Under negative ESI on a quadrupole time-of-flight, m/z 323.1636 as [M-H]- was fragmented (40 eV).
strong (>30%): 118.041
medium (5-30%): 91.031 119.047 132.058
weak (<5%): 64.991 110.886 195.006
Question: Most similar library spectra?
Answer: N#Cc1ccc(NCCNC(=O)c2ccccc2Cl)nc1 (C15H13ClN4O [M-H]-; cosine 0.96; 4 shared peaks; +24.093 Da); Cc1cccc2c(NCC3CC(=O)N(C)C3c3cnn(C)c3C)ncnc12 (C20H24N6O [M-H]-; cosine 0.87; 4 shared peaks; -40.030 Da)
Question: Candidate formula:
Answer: C17H20N6O
Question: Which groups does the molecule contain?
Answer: lactam, nitrile, pyridine, pyrazole
Question: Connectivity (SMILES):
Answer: Cc1nn(C)c(C)c1C1C(Nc2ccc(C#N)cn2)CC(=O)N1C
